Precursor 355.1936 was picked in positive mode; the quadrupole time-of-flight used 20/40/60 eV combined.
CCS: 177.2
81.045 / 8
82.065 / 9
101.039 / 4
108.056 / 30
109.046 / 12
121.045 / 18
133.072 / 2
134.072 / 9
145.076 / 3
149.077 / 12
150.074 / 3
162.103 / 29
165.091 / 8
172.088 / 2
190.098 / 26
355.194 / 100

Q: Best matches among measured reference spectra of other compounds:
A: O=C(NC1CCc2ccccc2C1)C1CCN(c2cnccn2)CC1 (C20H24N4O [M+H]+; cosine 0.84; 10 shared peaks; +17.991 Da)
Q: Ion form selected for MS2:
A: [M+H]+
Q: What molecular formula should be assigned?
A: C20H23FN4O
Q: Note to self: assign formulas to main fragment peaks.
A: 190.098 C10H12N3O+; 149.077 C10H10F+; 121.045 C8H6F+; 109.046 C7H6F+; 82.065 C5H8N+
Q: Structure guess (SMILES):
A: O=C(NCC1(c2ccc(F)cc2)CC1)C1CCN(c2cnccn2)CC1
Q: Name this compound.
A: N-{[1-(4-fluorophenyl)cyclopropyl]methyl}-1-(pyrazin-2-yl)piperidine-4-carboxamide
